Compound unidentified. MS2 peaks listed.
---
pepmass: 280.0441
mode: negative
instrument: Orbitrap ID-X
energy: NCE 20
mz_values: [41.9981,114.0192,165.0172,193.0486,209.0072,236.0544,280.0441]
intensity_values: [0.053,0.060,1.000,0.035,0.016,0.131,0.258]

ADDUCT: [M-H]-
FORMULA: C13H12FNO3S
GROUPS: carboxylic acid, amide, benzene ring, thiophene, aryl fluoride
SMILES: Cc1c(C(=O)NC(C)C(=O)O)sc2ccc(F)cc12
